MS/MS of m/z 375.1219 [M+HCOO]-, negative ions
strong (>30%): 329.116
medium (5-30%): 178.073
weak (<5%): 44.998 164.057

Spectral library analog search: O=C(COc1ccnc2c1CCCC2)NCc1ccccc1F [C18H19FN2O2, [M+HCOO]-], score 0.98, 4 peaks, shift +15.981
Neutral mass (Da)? 330.1241
What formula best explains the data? C15H15FN6O2
Main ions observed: 329.116 C15H14FN6O2-, 178.073 C7H8N5O-, 164.057 C6H6N5O-
Neutral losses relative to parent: CH2O2 (formic acid from the adduct) to 329.116
Deduced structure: CCn1nnc2c(=O)n(CC(=O)NCc3ccc(F)cc3)cnc21
Instrument: Orbitrap ID-X
Which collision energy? NCE 20
